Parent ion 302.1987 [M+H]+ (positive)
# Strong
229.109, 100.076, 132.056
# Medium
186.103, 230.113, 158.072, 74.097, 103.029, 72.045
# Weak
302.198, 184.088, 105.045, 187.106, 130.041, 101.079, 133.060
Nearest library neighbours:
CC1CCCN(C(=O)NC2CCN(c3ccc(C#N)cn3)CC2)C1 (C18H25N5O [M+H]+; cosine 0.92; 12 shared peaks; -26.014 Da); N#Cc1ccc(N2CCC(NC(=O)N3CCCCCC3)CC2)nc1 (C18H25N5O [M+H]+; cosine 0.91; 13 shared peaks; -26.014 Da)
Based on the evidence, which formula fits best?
C16H23N5O
Label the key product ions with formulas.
229.109 C12H13N4O+; 186.103 C11H12N3+; 158.072 C9H8N3+; 132.056 C7H6N3+; 100.076 C5H10NO+
Losses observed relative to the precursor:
C4H11N (diethylamine) to 229.109
How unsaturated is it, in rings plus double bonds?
8
SMILES:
CCN(CC)C(=O)NC1CCN(c2ccc(C#N)cn2)CC1
MS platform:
Bruker timsTOF Pro 2
CE:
20/40/60 eV combined
CCS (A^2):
175.6
